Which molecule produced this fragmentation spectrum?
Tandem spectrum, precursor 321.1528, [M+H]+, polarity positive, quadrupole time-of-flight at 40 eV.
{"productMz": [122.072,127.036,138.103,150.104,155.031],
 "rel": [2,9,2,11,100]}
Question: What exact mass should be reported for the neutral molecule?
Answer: 320.1449
Question: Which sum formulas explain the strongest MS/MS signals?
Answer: 155.031 C8H5F2O+; 127.036 C7H5F2+
Question: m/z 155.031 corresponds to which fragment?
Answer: C8H5F2O+
Question: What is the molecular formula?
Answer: C16H18F2N4O
Question: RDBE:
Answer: 9
Question: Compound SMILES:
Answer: Cc1nc(C2CCCCN2C(=O)c2cc(F)c(C)cc2F)n[nH]1
